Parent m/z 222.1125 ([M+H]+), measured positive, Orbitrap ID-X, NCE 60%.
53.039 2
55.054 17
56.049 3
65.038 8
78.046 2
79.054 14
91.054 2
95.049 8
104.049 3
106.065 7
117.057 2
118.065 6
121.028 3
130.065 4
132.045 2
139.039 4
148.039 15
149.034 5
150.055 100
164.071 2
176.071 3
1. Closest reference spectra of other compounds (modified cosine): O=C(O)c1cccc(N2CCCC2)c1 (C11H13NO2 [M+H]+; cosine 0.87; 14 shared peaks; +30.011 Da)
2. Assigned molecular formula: C12H15NO3
3. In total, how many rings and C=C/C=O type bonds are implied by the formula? 6
4. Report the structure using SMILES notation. O=C(O)c1ccc(N2CCC(O)CC2)cc1
